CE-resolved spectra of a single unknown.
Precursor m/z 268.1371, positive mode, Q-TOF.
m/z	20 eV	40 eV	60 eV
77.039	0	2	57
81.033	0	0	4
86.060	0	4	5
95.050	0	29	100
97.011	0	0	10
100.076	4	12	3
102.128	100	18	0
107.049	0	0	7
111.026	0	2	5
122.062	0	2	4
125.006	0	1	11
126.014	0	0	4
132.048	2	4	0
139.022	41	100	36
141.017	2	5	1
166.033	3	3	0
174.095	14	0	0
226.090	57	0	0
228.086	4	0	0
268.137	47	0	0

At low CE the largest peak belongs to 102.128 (C6H16N+); by high CE, 95.050 (C6H7O+) is largest.
adduct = [M+H]+
fragments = 226.090 C11H16NO2S+, 174.095 C8H16NOS+, 139.022 C7H7OS+, 125.006 C6H5OS+, 102.128 C6H16N+, 100.076 C5H10NO+, 95.050 C6H7O+, 77.039 C6H5+
formula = C14H21NO2S
smiles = C(C)(C)N(C(=O)CSc1ccc(O)cc1)C(C)C
